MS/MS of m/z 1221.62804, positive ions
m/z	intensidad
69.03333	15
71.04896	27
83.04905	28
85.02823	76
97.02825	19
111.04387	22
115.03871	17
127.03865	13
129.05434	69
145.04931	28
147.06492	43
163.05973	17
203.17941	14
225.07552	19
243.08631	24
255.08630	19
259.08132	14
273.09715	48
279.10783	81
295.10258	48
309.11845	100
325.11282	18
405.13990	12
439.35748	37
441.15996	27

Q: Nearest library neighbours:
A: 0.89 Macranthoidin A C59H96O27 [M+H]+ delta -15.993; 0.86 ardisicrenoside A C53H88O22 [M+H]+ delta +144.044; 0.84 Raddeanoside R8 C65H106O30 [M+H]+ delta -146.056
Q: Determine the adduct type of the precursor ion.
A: [M+H]+
Q: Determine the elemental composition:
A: C59H96O26
Q: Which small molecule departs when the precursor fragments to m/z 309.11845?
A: C47H76O17
Q: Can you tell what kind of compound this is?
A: Lipids and lipid-like molecules > Prenol lipids
Q: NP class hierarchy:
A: Terpenoids / Triterpenoids / Oleanane triterpenoids
Q: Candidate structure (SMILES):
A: CC1OC(OC2C(CO)OC(OCC3OC(OC(=O)C45CCC(C)(C)CC4C4=CCC6C7(C)CCC(OC8OCC(O)C(O)C8OC8OC(CO)C(O)C(O)C8O)C(C)(C)C7CCC6(C)C4(C)CC5)C(O)C(O)C3O)C(O)C2O)C(O)C(O)C1O
Q: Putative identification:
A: Ciwujianoside A1
Q: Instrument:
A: Orbitrap ID-X, MSn scans merged into one pseudo-MS2
Q: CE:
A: merged NCE 15/20/40/60
